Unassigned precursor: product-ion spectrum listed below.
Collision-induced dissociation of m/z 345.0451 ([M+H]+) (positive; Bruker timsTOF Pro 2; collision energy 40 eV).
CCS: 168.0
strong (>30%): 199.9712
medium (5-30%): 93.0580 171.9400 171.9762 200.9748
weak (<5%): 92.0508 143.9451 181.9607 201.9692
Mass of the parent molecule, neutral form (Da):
344.0372
Which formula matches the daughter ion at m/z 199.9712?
C7H7BrNO+
Suggest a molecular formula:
C13H17BrN2O4
How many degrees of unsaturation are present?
6
What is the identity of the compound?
2-[4-(4-bromo-1-ethyl-1H-pyrrole-2-carbonyl)morpholin-2-yl]acetic acid
Resolved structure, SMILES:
C(C)n1cc(Br)cc1C(=O)N1CCOC(CC(=O)O)C1
